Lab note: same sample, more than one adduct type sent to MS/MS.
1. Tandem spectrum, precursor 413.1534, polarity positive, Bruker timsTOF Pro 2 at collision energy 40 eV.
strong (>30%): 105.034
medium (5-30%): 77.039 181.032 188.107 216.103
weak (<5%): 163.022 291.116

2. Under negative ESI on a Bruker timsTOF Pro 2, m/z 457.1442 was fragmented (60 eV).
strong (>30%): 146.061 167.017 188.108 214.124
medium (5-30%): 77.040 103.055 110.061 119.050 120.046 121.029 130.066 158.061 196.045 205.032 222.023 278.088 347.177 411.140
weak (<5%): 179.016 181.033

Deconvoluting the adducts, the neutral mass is 412.1461 from 413.1534 as [M+H]+, 412.1460 from 457.1442 as [M+HCOO]-.
{"formula": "C22H24N2O4S", "fragments": "from the [M+HCOO]- precursor, 214.124 C14H16NO-; 188.108 C12H14NO-; 167.017 C8H7O2S-; 146.061 C9H8NO-; 120.046 C7H6NO-", "smiles": "O=C(NCc1ccc2c(c1)CCS2(=O)=O)C1CCCN(C(=O)c2ccccc2)C1"}
